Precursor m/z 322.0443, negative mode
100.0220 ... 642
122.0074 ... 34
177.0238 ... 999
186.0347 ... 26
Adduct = [M-H]-
Formula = C12H13N5O2S2
Fragments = 177.0238 C7H5N4S-, 100.0220 C4H6NS-
Smiles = N1(C(=O)Nc2nnc(-c3ccccn3)s2)CCS(=O)CC1
Instrument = Bruker timsTOF Pro 2
Collision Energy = 40 eV
Ccs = 177.4
